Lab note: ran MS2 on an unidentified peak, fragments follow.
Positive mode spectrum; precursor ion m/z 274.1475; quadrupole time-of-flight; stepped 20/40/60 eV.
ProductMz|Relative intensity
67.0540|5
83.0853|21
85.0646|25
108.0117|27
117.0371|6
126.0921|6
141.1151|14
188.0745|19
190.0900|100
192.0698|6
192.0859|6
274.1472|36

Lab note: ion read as [M+H]+, so M = 274.1475 - 1.0073 = 273.1402 Da.
Even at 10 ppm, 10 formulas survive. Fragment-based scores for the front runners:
C11H17F2N5O +0.4 ppm, 95%
C13H23NO3S +1.3 ppm, 97%
C14H16FN5 +4.6 ppm, 73%
Of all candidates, C13H23NO3S explains the product ions best (+1.3 ppm, RDBE 3).
Consistent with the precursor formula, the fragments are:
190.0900 C8H16NO2S+, loss of C5H8O
188.0745 C8H14NO2S+, loss of C5H10O
108.0117 C2H6NO2S+, loss of C11H18O
85.0646 C5H9O+, loss of C8H15NO2S
83.0853 C6H11+, loss of C7H13NO3S
Answer: C13H23NO3S, CC1OCCC1S(=O)CC(=O)NC1CCCCC1
